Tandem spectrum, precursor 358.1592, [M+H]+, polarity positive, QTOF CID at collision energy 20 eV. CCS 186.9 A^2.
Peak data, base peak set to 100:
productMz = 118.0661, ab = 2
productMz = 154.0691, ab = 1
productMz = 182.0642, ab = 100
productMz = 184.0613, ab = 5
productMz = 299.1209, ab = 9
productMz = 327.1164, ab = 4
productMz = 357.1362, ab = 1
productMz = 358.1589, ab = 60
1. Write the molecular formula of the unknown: C19H23N3O2S
2. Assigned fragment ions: 327.1164 C18H19N2O2S+, 299.1209 C17H19N2OS+, 184.0613 C11H8N2O+, 182.0642 C9H12NOS+
3. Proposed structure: CNC(=O)C1Cc2ccccc2N1C(=O)c1sc(CC(C)C)nc1C
